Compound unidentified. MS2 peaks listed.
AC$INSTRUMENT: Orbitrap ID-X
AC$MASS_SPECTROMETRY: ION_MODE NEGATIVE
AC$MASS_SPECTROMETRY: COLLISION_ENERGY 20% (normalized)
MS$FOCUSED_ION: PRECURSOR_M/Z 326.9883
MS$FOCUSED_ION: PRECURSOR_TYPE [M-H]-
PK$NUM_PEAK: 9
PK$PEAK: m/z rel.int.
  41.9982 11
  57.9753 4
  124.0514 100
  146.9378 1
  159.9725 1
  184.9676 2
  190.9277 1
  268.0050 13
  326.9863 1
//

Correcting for [M-H]-, the parent compound comes out at 326.9883 + 1.0073 = 327.9956 Da.
Q: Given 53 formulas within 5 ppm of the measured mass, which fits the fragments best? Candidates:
C7H7ClF2N6O3S -0.4 ppm, 99%
C12H10Cl2N4OS +1.0 ppm, 99%
C11H10ClN4O2PS +1.6 ppm, 99%
Candidate C12H10Cl2N4OS preferred (+1.0 ppm, RDBE 9); candidates such as C7H7ClF2N6O3S achieve the same coverage only with more heteroatom kinds.
Peak-by-peak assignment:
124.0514 C5H6N3O-, loss of C7H3Cl2NS
57.9753 CNS-, loss of C11H9Cl2N3O
41.9982 CNO-, loss of C11H9Cl2N3S; cyanate
We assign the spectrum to 1-(3,5-Dichloro-phenyl)-3-(2-methyl-2H-pyrazole-3-carbonyl)-thiourea, formula C12H10Cl2N4OS, SMILES Cn1nccc1C(=O)NC(=S)Nc1cc(Cl)cc(Cl)c1.
